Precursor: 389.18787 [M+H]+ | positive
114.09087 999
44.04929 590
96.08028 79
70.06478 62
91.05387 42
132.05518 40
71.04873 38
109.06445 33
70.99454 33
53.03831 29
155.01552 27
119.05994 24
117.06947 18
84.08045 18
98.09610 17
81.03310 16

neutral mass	388.1821
candidate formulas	C21H28N2O3S (-3.8 ppm), C12H30FN6O3PS (-4.1 ppm), C13H30ClFN6O2S (-4.5 ppm); 44 CHNOPSFCl formulas within 5 ppm
formula	C21H28N2O3S
fragments	114.09087 C6H12NO+; 109.06445 C7H9O+; 96.08028 C6H10N+; 91.05387 C7H7+; 71.04873 C4H7O+; 70.06478 C4H8N+; 44.04929 C2H6N+
diagnostic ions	91.05387 = benzyl/tropylium
groups	alcohol, tertiary amine, sulfonamide, benzene ring, piperidine
smiles	Cc1ccc(S(=O)(=O)NC(CCN2CCC(O)CC2)c2ccccc2)cc1
instrument	Orbitrap ID-X
collision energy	NCE 60%
